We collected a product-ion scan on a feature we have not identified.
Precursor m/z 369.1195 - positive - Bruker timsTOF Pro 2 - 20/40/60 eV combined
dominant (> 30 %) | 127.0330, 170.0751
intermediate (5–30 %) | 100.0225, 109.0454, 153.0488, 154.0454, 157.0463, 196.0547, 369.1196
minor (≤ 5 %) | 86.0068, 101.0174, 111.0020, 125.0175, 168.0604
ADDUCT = [M+H]+
FORMULA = C16H18F2N4O2S
SMILES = c1(OC(F)F)ccccc1CNC(=O)N1CCN(c2nccs2)CC1
NAME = N-{[2-(difluoromethoxy)phenyl]methyl}-4-(1,3-thiazol-2-yl)piperazine-1-carboxamide
